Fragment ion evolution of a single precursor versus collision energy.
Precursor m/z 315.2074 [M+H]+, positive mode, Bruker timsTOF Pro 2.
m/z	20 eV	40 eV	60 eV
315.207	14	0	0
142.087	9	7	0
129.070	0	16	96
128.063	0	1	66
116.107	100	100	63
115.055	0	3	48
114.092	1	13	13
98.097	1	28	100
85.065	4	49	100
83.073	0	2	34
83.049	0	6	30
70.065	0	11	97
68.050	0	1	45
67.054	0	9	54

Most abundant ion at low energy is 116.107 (C6H14NO+); at high energy it is 98.097 (C6H12N+).
Which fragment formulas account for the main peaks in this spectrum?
129.070 C10H9+; 128.063 C10H8+; 116.107 C6H14NO+; 115.055 C9H7+; 114.092 C6H12NO+; 98.097 C6H12N+; 85.065 C5H9O+; 83.073 C5H9N+
State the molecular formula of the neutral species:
C19H26N2O2
Top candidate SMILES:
CN(CC1CCCO1)C(=O)NCC1CC12CCc1ccccc12
